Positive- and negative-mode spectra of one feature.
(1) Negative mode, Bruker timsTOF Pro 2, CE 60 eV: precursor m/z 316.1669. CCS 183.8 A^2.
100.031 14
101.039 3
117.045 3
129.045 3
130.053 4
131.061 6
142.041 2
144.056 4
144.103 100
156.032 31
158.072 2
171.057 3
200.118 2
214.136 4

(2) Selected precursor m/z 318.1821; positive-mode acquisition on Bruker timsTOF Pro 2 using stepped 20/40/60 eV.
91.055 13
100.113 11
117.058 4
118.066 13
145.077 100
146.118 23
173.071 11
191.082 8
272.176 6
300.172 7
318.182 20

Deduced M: 317.1742 from 316.1669 as [M-H]-, 317.1748 from 318.1821 as [M+H]+.
Which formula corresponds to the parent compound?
C17H23N3O3
Label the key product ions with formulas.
from the [M-H]- precursor, 214.136 C13H16N3-; 156.032 C9H4N2O-; 144.103 C7H14NO2-; 131.061 C8H7N2-; 130.053 C8H6N2-
Deduced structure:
Cn1nc(CC(=O)N(CC(=O)O)CC(C)(C)C)c2ccccc21
